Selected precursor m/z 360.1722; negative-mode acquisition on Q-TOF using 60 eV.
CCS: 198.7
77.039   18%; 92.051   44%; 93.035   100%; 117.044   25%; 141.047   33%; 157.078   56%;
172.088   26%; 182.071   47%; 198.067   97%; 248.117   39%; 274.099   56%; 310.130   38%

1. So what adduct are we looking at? [M-H]-
2. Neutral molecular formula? C22H23N3O2
3. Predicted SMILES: O1CCC(C(=O)Nc2cc(-c3ccc(C)cc3)nn2-c2ccccc2)CC1
